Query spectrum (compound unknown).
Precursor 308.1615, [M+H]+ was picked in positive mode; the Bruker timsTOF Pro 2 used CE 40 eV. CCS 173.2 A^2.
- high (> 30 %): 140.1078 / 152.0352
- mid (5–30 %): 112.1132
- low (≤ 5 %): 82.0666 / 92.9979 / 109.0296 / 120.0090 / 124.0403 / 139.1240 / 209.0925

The [M+H]+ assignment implies a neutral mass of 308.1615 - 1.0073 = 307.1542 Da.
There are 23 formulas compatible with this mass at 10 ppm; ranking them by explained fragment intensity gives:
C15H21N3O4 +3.3 ppm, 100%
C13H23F2N3OS +4.0 ppm, 96%
C10H22ClN7O2 +6.1 ppm, 96%
C9H22N7O3P +6.7 ppm, 62%
C14H24F2NO2P +9.6 ppm, 61%
Given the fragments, C15H21N3O4 is the most plausible formula (+3.3 ppm; RDBE 7).
Annotated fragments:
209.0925 C10H13N2O3+, loss of C5H9NO
152.0352 C7H6NO3+, loss of C8H16N2O
140.1078 C8H14NO+, loss of C7H8N2O3
139.1240 C8H15N2+, loss of C7H7NO4
112.1132 C7H14N+, loss of C8H8N2O4
Putative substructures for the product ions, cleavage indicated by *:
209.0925 *C(C)CNC(=O)c1c[nH]c(=O)cc1OC
152.0352 *C(=O)c1c[nH]c(=O)cc1OC
140.1078 *CC(C)N1CCCCC1=O
Compound: COc1cc(=O)[nH]cc1C(=O)NCC(C)N1CCCCC1=O; Formula: C15H21N3O4
